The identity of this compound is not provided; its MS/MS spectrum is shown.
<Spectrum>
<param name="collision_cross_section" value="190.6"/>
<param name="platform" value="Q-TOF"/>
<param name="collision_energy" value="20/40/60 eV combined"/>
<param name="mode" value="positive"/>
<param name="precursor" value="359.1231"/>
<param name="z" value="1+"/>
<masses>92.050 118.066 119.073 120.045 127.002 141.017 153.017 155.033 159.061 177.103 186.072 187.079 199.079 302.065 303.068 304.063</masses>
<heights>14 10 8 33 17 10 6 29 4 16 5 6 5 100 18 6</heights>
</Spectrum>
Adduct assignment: [M+H]+. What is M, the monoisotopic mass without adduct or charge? 358.1151. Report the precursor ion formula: C19H20FN2O2S+. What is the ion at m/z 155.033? C8H8FS+. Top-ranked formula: C19H19FN2O2S. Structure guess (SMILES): O=C(CCSc1ccccc1F)Nc1cccc(C(=O)NC2CC2)c1.
